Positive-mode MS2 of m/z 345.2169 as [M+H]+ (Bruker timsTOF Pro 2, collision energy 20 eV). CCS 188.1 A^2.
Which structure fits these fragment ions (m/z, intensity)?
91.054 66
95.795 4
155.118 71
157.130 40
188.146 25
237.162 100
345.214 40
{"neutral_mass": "344.2100", "fragments": "155.118 C8H15N2O+, 91.054 C7H7+", "formula": "C20H28N2O3", "rdbe": "8", "groups": "amide, benzene ring, piperidine", "name": "N-({1-[3-(benzyloxy)cyclobutanecarbonyl]piperidin-4-yl}methyl)acetamide", "smiles": "c1cccc(COC2CC(C(=O)N3CCC(CNC(C)=O)CC3)C2)c1"}
